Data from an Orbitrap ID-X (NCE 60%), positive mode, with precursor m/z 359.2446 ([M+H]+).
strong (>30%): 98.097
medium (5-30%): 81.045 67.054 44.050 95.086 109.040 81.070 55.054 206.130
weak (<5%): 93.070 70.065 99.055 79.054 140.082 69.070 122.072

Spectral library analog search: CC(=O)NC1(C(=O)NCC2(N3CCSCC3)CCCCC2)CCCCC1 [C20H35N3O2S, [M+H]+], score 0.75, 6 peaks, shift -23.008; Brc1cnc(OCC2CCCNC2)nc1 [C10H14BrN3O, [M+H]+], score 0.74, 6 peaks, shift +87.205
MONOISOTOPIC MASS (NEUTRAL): 358.2369
Candidate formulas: C20H30N4O2 (+1.2 ppm), C10H28F2N10O2 (+2.4 ppm), C15H31ClN8 (+3.6 ppm); 15 CHNOPSFCl formulas within 5 ppm
What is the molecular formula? C20H30N4O2
Functional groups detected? amide; pyrazole
What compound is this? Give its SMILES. c1(CC(=O)N2CCCC(N(C)C(=O)C3CC4(CCC4)C3)CC2)ccn[nH]1
